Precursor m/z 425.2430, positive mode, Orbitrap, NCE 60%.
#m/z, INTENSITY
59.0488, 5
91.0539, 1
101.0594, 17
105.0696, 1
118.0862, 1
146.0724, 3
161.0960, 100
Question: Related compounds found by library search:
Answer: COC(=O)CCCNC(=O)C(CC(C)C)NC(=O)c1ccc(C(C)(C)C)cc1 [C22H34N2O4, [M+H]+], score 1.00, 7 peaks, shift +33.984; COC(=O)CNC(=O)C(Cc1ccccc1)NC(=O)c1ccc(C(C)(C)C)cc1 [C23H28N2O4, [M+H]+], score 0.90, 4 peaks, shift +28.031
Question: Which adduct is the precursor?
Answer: [M+H]+
Question: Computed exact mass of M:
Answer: 424.2362
Question: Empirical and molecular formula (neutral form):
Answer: C25H32N2O4
Question: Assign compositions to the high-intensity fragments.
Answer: 161.0960 C11H13O+; 101.0594 C5H9O2+; 59.0488 C3H7O+
Question: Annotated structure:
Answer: COC(=O)CCCNC(=O)C(Cc1ccccc1)NC(=O)c1ccc(C(C)(C)C)cc1
